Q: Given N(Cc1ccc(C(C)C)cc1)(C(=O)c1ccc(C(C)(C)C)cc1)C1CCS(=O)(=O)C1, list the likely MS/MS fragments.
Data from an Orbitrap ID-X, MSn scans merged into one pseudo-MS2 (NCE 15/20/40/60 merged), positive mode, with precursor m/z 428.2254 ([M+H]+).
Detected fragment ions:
51.023, 5 / 55.054, 3 <C4H7+> / 65.039, 6 / 77.038, 11 <C6H5+> / 79.054, 10 <C6H7+> / 91.054, 26 <C7H7+> / 93.070, 3 <C7H9+> / 95.049, 5 / 103.054, 8 <C8H7+> / 105.070, 59 <C8H9+> / 115.054, 12 <C9H7+> / 117.070, 31 <C9H9+> / 118.078, 13 <C9H10+> / 131.085, 5 <C10H11+> / 133.101, 100 <C10H13+> / 146.073, 3 <C10H10O+> / 161.096, 21 <C11H13O+> / 428.226, 4 <C25H34NO3S+>
